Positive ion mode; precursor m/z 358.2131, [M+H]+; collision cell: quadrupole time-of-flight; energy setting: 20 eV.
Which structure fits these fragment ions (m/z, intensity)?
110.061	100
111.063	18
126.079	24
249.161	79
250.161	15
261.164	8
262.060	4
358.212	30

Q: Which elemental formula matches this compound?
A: C20H27N3O3
Q: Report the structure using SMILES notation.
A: Cc1cccc(OCC(=O)N2CCN(Cc3c(C)noc3C)CC2)c1C
